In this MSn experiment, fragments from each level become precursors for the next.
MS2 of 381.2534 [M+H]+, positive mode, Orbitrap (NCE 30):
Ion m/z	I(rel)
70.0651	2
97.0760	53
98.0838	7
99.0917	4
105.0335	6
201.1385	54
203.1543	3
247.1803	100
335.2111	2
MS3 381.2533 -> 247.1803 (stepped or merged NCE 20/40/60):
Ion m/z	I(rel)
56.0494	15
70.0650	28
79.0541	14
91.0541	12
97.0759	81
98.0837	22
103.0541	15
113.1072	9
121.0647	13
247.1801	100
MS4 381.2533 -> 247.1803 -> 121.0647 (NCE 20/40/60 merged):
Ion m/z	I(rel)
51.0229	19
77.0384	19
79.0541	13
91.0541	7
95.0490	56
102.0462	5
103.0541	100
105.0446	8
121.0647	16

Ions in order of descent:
C24H33N2O2+ -(C9H10O)-> C15H23N2O+ -(C7H14N2)-> C8H9O+
Formula: C24H32N2O2. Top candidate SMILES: CCOC(CN1CCN(CC(C)C(=O)c2ccccc2)CC1)c1ccccc1. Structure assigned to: Eprazinone.
